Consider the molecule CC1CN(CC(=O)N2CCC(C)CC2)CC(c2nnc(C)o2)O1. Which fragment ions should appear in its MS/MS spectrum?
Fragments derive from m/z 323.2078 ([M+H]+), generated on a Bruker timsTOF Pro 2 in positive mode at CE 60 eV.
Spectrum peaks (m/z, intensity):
112.0760  100 "C6H10NO+", 111.0554  25 "C5H7N2O+", 84.0808  15 "C5H10N+"
99.0553  6 "C4H7N2O+", 84.0443  6 "C4H6NO+", 82.0651  4 "C5H8N+"
70.0648  3 "C4H8N+", 196.1088  3 "C9H14N3O2+"
